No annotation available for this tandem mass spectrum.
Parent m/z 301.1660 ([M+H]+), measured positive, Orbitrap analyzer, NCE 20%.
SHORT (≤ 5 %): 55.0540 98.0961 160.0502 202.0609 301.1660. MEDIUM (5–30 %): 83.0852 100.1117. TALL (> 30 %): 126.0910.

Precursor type [M+H]+; M(neutral) = 301.1660 - 1.0073 = 300.1587 Da.
Accurate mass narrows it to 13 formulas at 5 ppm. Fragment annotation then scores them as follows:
C16H20N4O2 +0.3 ppm, 100%
C13H21FN4O3 -3.5 ppm, 97%
C11H20F4N4O +4.7 ppm, 97%
Record: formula C16H20N4O2; mass accuracy +0.3 ppm; RDBE 9; chosen by fragment support.
Diagnostic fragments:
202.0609 C10H8N3O2+, loss of C6H13N
126.0910 C7H12NO+, loss of C9H9N3O
100.1117 C6H14N+, loss of C10H7N3O2
98.0961 C6H12N+, loss of C10H9N3O2
83.0852 C6H11+, loss of C10H10N4O2
55.0540 C4H7+, loss of C12H14N4O2
Explained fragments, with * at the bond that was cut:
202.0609 *C(=O)Nc1ccccc1-c1noc(C)n1
126.0910 *C(=O)N1CCCCCC1
100.1117 *N1CCCCCC1
98.0961 *N1CCCCCC1
Everything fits Cc1nc(-c2ccccc2NC(=O)N2CCCCCC2)no1, a C16H20N4O2 molecule.
